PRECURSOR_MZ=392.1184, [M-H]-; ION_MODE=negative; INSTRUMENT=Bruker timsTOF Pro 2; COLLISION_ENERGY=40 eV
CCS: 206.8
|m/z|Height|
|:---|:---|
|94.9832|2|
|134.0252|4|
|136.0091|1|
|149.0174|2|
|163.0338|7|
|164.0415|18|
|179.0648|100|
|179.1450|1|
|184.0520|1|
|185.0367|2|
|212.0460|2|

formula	C20H19N5O2S
name	1-methyl-3-(propan-2-yl)-N-[3-(pyridazin-3-yloxy)phenyl]-1H-thieno[2,3-c]pyrazole-5-carboxamide
smiles	c1c(NC(=O)c2cc3c(C(C)C)nn(C)c3s2)cccc1Oc1cccnn1
